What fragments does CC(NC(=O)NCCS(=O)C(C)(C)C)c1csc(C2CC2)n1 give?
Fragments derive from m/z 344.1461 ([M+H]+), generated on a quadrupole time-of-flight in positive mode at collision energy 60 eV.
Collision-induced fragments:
68.049:3 77.006:14 84.003:5 85.011:47 97.011:4 110.007:3 118.065:3 119.074:3 124.022:9 131.050:3 152.054:100 154.049:5
Collision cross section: 180.2
